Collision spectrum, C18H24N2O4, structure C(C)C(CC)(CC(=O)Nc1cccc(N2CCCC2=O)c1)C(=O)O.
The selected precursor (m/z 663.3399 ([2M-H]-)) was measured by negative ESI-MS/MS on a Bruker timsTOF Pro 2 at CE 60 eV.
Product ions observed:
30-100%: 175.088 [C10H11N2O-]	155.072 [C8H11O3-]	287.177 [C17H23N2O2-]	331.167 [C18H23N2O4-]
5-30%: 313.156 [C18H21N2O3-]	111.082 [C7H11O-]	137.060 [C8H9O2-]
